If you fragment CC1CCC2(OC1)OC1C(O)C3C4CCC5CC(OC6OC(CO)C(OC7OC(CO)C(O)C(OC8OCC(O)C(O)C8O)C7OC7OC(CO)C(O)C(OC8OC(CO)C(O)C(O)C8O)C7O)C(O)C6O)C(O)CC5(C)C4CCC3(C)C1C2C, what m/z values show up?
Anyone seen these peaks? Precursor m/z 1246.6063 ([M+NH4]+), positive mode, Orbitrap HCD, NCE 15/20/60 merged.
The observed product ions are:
85.0282 47 C4H5O2+
97.0282 36 C5H5O2+
145.0495 56 C6H9O4+
163.0601 100 C6H11O5+
295.1028 66 C11H19O9+
325.1139 56 C12H21O10+
